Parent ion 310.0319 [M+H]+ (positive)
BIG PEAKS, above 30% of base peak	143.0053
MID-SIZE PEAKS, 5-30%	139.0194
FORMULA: C12H9ClFN5S
FRAGMENTS: 143.0053 C7H5ClF+
CLASS: Organoheterocyclic compounds / Triazolopyrimidines
SMILES: n1(C)nnc2c(SCc3c(F)cccc3Cl)ncnc21
INSTRUMENT: Orbitrap ID-X
COLLISION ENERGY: NCE 30
